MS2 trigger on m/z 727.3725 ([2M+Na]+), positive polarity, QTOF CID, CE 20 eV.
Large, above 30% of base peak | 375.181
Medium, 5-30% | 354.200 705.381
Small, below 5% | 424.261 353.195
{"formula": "C20H24N4O2", "rdbe": "11"}
